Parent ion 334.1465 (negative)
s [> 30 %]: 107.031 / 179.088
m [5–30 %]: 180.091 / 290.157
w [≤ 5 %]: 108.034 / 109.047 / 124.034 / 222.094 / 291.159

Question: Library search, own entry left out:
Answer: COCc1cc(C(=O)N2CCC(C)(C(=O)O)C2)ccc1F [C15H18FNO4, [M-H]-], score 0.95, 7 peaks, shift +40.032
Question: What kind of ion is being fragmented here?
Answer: [M-H]-
Question: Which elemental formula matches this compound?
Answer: C18H22FNO4
Question: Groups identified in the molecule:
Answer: carboxylic acid, amide, benzene ring, piperidine, aryl fluoride
Question: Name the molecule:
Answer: 1-{3-[(cyclopropylmethoxy)methyl]-4-fluorobenzoyl}piperidine-3-carboxylic acid
Question: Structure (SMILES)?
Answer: O=C(O)C1CCCN(C(=O)c2ccc(F)c(COCC3CC3)c2)C1
Question: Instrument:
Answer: Bruker timsTOF Pro 2
Question: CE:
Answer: 40 eV
Question: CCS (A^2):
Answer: 178.7
